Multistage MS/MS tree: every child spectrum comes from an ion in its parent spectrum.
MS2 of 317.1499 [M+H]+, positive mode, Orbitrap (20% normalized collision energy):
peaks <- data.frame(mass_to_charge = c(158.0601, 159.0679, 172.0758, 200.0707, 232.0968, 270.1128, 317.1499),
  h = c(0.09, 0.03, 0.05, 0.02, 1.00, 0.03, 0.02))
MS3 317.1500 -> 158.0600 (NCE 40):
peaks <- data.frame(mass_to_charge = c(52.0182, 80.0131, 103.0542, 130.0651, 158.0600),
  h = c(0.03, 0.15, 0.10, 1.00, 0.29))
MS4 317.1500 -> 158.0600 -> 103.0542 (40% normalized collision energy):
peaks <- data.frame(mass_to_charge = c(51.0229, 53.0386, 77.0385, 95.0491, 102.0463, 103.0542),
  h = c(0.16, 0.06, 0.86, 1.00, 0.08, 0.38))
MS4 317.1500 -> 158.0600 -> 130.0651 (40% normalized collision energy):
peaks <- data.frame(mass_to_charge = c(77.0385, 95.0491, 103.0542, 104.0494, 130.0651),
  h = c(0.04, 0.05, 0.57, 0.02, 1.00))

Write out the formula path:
C17H21N2O4+ -(C7H13NO3)-> C10H8NO+ -(C2HNO)-> C8H7+
C17H21N2O4+ -(C7H13NO3)-> C10H8NO+ -(CO)-> C9H8N+
Q: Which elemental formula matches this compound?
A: C17H20N2O4
Q: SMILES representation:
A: COC(=O)COc1ccc(NC(=O)C(C)CN)c2ccccc12
